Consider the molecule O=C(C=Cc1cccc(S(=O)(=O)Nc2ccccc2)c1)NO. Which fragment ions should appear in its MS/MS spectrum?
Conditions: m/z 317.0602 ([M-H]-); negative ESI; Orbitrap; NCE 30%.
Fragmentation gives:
91.0422:0.10|92.0500:0.68|116.0500:0.15|131.0370:0.09|142.0291:0.09|143.0370:0.65|146.0240:0.24|154.0086:0.25|160.0396:0.13|161.0474:0.18|181.0195:0.14|207.0918:0.25|235.0867:0.46|245.0507:0.75|256.0429:0.22|258.0584:0.09|271.0537:0.08|273.0694:0.15|299.0486:0.35|317.0592:1.00
